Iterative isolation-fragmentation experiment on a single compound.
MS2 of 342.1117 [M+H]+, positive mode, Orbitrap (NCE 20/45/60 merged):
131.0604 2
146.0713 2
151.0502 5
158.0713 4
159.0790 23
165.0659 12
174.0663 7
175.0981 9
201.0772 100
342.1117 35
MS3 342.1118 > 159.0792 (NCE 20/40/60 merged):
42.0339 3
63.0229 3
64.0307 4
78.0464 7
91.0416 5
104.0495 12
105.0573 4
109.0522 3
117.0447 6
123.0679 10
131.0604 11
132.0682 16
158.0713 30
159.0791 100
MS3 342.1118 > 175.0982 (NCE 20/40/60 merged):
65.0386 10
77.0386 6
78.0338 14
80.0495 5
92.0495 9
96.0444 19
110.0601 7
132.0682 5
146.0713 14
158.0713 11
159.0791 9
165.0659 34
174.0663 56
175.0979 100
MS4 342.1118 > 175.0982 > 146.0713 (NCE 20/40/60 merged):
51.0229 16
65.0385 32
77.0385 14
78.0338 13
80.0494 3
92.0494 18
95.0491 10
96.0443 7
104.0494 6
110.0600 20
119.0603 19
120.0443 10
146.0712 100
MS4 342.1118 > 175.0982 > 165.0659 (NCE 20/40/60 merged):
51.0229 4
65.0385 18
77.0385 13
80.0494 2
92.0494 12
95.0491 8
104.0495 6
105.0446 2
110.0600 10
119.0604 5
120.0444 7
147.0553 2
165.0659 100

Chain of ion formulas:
C17H17ClN5O+ -(C8H8ClN2O)-> C9H9N3+
C17H17ClN5O+ -(C8H6ClNO)-> C9H11N4+ -(CH3N)-> C8H8N3+
1. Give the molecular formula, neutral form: C17H16ClN5O
2. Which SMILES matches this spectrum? O=C(NCc1cccc(Cl)c1)NCc1ccnc(-n2ccnc2)c1
